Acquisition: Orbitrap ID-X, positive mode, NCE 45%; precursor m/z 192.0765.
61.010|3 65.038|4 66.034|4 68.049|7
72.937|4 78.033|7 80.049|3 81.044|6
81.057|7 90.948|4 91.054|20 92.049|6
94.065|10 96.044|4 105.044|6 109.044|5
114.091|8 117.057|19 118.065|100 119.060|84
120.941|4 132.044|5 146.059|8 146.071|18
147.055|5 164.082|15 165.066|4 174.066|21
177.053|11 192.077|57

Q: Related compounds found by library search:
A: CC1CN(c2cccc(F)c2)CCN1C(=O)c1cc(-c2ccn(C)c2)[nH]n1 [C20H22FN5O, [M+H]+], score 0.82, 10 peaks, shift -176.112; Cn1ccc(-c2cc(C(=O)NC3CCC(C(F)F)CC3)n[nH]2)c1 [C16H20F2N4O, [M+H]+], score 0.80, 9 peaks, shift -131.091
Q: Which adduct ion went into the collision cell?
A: [M+H]+
Q: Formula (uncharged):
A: C9H9N3O2
Q: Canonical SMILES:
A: Cn1ccc(-c2cc(C(=O)O)[nH]n2)c1
